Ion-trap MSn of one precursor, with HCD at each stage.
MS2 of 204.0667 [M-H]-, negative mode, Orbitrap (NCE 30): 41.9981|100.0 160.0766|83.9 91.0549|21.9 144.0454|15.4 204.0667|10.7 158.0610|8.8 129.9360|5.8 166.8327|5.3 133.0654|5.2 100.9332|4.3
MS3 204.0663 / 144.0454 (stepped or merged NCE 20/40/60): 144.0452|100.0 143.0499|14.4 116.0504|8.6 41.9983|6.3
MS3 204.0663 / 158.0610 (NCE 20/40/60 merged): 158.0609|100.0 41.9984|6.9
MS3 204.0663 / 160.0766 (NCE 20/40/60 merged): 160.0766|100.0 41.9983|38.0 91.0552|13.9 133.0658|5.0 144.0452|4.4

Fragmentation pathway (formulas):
C11H10NO3-, minus C2H4O2 gives C9H6NO-
C11H10NO3-, minus CH2O2 gives C10H8NO-
C11H10NO3-, minus CO2 gives C10H10NO-
Neutral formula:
C11H11NO3
Deduced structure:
CC(C(=O)O)N1Cc2ccccc2C1=O
